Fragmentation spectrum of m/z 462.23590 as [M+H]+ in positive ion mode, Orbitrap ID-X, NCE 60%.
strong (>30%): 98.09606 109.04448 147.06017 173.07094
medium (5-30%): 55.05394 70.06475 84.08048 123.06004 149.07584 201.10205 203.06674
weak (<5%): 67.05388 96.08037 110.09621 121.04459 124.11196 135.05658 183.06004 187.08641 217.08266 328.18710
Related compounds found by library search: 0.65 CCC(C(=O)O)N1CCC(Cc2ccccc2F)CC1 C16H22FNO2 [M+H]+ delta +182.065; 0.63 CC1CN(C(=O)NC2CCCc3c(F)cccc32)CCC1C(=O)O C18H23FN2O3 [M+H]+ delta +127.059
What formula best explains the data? C28H29F2N3O
Diagnostic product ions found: 109.04448 = fluorobenzyl, 84.08048 = tetrahydropyridinium (piperidine type)
Q: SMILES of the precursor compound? O=c1[nH]c2ccccc2n1C1CCN(CCCC(c2ccc(F)cc2)c2ccc(F)cc2)CC1
Give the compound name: pimozide
